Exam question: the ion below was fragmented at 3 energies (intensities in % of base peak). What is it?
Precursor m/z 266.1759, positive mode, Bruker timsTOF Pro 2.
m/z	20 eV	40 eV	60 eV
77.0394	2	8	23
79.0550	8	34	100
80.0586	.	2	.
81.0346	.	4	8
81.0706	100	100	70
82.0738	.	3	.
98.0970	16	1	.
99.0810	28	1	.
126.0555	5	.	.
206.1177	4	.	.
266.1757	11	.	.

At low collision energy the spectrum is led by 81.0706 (C6H9+); at high energy, 79.0550 (C6H7+) takes over.
Question: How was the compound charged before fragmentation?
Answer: [M+H]+
Question: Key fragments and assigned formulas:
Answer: 99.0810 C6H11O+, 98.0970 C6H12N+, 81.0706 C6H9+, 79.0550 C6H7+, 77.0394 C6H5+
Question: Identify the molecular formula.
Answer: C15H23NO3
Question: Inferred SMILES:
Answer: CC(C)OC1CC(NC(=O)Cc2ccoc2)C1(C)C
Question: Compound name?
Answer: N-[2,2-dimethyl-3-(propan-2-yloxy)cyclobutyl]-2-(furan-3-yl)acetamide
